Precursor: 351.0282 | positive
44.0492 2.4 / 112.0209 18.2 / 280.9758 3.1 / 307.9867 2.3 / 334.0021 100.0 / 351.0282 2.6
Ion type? [M+H]+. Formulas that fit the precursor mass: C12H12F2N2O4S2 (+0.8 ppm), C12H10ClF3N4OS (-1.9 ppm), C12H16Cl2F3O2P (-2.2 ppm), C15H12ClN2O4P (-4.0 ppm), C15H11FN2O3S2 (+4.0 ppm); 73 CHNOPSFCl formulas within 5 ppm. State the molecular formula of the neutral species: C12H10ClF3N4OS. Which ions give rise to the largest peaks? 334.0021 C12H8ClF3N3OS+; 112.0209 C5H6NS+. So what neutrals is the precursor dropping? H3N (ammonia) to 334.0021. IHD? 8. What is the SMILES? CC(N)c1ncc(C(=O)Nc2cc(C(F)(F)F)c(Cl)cn2)s1. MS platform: Orbitrap ID-X. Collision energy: NCE 20.
